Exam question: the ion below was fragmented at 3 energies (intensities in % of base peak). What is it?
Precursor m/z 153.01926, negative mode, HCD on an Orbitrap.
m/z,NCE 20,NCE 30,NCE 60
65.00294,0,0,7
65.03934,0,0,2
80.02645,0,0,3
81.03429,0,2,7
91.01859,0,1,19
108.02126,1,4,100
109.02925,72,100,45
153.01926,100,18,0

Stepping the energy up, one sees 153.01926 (C7H5O4-) lose its lead to 108.02126 (C6H4O2-).
{"adduct": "[M-H]-", "fragments": "109.02925 C6H5O2-; 108.02126 C6H4O2-; 91.01859 C6H3O-", "formula": "C7H6O4", "class": "Benzene and substituted derivatives / Benzoic acids and derivatives", "smiles": "O=C(O)c1cccc(O)c1O", "name": "2,3-Dihydroxybenzoic acid"}
